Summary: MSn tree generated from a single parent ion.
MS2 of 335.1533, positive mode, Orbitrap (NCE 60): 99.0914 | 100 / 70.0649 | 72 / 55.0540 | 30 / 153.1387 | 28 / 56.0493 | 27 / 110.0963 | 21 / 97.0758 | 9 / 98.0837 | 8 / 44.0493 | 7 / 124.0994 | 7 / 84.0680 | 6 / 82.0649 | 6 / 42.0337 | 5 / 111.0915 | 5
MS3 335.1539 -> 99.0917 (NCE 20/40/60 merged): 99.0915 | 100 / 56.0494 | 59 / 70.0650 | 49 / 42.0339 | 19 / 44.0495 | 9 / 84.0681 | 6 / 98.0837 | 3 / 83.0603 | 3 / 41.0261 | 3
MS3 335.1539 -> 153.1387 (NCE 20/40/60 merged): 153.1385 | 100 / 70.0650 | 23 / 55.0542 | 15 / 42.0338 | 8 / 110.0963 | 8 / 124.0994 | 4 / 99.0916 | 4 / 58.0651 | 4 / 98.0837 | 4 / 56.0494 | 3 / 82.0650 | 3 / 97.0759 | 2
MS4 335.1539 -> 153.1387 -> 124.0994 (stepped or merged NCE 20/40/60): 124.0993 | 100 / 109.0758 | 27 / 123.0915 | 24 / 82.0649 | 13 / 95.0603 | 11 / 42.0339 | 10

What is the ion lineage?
C16H23N4O2S+ -(C11H12N2O2S)-> C5H11N2+
C16H23N4O2S+ -(C7H6N2O2S)-> C9H17N2+ -(C2H5)-> C7H12N2+
adduct	[M+H]+
formula	C16H22N4O2S
smiles	O=S1(=O)N=C(CN2CCN(CC3CC3)CC2)Nc2ccccc21
